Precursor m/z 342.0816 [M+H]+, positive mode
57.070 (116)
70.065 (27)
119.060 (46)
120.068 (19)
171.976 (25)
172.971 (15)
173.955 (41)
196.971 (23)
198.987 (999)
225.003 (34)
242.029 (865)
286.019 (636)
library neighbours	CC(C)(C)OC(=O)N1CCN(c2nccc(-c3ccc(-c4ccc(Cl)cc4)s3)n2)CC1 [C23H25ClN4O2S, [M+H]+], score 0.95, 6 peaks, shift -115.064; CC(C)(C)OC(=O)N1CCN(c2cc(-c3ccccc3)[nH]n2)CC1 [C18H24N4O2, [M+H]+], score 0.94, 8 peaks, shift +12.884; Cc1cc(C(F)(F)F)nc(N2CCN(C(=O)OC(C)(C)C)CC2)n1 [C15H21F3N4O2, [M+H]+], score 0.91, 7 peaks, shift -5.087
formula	C14H20BrN3O2
precursor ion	C14H21BrN3O2+
fragments	286.019 C10H13BrN3O2+, 242.029 C9H13BrN3+, 198.987 C7H8BrN2+
diagnostic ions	57.070 = butyl cation
rdbe	6
smiles	CC(C)(C)OC(=O)N1CCN(c2ccc(Br)cn2)CC1
instrument	Orbitrap ID-X
collision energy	stepped or merged NCE 15/20/60
